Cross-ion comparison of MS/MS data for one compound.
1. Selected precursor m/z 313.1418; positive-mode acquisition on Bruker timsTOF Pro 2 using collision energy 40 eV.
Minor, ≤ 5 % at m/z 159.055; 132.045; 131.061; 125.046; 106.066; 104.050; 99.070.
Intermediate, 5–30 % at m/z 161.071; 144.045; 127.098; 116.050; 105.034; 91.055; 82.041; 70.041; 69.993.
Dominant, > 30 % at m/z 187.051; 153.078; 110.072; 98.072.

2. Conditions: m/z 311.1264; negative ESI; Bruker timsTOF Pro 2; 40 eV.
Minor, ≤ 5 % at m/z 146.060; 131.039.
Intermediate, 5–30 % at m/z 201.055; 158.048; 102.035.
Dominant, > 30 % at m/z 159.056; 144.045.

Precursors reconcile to 312.1345 from 313.1418 as [M+H]+, 312.1337 from 311.1264 as [M-H]-.
Based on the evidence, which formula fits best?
C15H16N6O2
Interpreted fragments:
from the [M+H]+ precursor, 187.051 C10H7N2O2+, 153.078 C6H9N4O+, 110.072 C5H8N3+, 98.072 C4H8N3+, 82.041 C3H4N3+
Structure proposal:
CCn1cnnc1CNC(=O)Nc1cc(-c2ccccc2)on1
